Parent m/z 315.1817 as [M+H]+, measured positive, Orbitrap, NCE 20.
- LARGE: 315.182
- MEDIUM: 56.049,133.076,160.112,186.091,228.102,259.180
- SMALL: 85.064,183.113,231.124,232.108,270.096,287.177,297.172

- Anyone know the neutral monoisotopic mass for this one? 314.1743
- What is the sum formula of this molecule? C17H22N4O2
- Product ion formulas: 133.076 C8H9N2+; 85.064 C5H9O+; 56.049 C3H6N+
- Resolved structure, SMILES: Cc1nc2ccccc2n1C1CN(C(=O)NCC2CCCO2)C1
